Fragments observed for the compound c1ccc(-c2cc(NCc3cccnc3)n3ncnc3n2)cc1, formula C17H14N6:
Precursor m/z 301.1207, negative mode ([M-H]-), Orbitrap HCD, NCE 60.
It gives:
m/z = 41.014 64.006 65.014 66.009 92.025 93.020 106.028 140.050 143.061 154.053 155.048 168.056 181.064 182.059 195.067 208.062 209.070 219.092 301.120
RA = 22 3 5 12 3 5 5 5 3 3 25 12 15 28 100 57 8 19 9
